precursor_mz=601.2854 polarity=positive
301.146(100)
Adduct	[2M+H]+
Formula	C16H17FN4O
Precursor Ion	C32H35F2N8O2+
Instrument	Bruker timsTOF Pro 2
Collision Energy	20 eV
Ccs	226.4
